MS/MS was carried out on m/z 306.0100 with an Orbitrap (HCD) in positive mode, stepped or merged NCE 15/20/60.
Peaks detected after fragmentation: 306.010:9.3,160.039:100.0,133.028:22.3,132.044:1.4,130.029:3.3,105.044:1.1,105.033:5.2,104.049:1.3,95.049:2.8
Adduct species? [M+H]+
exact_mass_neutral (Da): 305.0026
What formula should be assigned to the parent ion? C13H9ClN3O2S+
Interpreted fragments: 160.039 C9H6NO2+, 133.028 C8H5O2+, 130.029 C8H4NO+, 105.033 C7H5O+
m/z 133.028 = C8H5O2+
Which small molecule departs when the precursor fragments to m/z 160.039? C4H3ClN2S
What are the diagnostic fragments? 105.033 = benzoyl
Formula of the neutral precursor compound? C13H8ClN3O2S
Degrees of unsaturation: 11
Which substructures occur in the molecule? imide, thioether, benzene ring, aryl chloride
Report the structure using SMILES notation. O=C1c2ccccc2C(=O)N1CSc1ccc(Cl)nn1
